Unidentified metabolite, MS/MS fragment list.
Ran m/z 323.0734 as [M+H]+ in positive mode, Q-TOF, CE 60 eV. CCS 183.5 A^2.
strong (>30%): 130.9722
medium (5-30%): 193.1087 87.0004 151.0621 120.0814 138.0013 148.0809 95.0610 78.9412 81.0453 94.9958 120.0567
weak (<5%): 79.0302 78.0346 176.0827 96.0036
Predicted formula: C14H15ClN4OS. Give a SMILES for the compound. O=C(NCc1ccc(Cl)s1)c1ccc(N2CCCC2)nn1.
